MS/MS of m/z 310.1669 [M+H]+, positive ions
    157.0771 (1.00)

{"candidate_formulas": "C17H19N5O (+2.1 ppm), C16H24ClN3O (-3.8 ppm), C11H21F2N5O3 (-5.2 ppm), C12H25FN3O3P (-6.9 ppm); 22 CHNOPSFCl formulas within 10 ppm", "formula": "C17H19N5O", "fragments": "157.0771 C10H9N2+", "smiles": "OC1CC(NCc2cnn(-c3ccccc3)c2)C1n1cccn1", "instrument": "Bruker timsTOF Pro 2", "collision_energy": "20 eV", "ccs": "178.1"}
